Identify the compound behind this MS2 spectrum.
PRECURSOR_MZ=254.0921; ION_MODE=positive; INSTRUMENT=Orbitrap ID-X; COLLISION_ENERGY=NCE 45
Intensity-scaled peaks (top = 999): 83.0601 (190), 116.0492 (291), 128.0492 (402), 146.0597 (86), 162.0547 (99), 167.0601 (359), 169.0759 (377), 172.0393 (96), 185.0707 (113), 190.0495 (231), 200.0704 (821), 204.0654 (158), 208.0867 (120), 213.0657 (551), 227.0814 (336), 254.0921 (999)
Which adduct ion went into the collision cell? [M+H]+
Molecule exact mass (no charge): 253.0851
Best-matching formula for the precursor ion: C14H12N3O2+
Formula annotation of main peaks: 208.0867 C13H10N3+, 172.0393 C10H6NO2+, 146.0597 C9H8NO+, 128.0492 C9H6N+, 83.0601 C4H7N2+
Can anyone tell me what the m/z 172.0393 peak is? C10H6NO2+
Which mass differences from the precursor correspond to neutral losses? CH2O2 (formic acid (or H2O + CO)) to 208.0867
Determine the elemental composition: C14H11N3O2
Q: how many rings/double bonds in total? 11
What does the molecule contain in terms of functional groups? carboxylic acid, benzene ring, pyridine, imidazole
Elucidated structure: Cc1nccn1-c1cc(C(=O)O)c2ccccc2n1
